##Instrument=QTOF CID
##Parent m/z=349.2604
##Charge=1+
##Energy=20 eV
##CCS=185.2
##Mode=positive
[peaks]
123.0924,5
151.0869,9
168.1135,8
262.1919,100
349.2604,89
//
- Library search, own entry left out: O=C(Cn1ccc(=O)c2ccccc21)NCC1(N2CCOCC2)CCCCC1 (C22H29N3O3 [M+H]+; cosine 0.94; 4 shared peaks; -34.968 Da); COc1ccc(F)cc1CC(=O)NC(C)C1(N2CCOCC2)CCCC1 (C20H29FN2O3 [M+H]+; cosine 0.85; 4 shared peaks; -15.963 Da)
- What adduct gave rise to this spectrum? [M+H]+
- Candidate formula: C19H32N4O2
- 2D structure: Cc1nn(C)c(C)c1CC(=O)NCC1(N2CCOCC2)CCCCC1
- Compound: N-{[1-(morpholin-4-yl)cyclohexyl]methyl}-2-(1,3,5-trimethyl-1H-pyrazol-4-yl)acetamide
